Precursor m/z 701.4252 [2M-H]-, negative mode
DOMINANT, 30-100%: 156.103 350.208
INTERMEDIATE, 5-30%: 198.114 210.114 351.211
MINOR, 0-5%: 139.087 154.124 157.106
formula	C18H29N3O4
fragments	350.208 C18H28N3O4-, 210.114 C11H16NO3-, 198.114 C10H16NO3-, 156.103 C8H14NO2-, 154.124 C9H16NO-
smiles	CC(C)(C)c1noc(CCCC(=O)N2CCCC(CCC(=O)O)C2)n1
instrument	Bruker timsTOF Pro 2
collision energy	60 eV
ccs	269.3
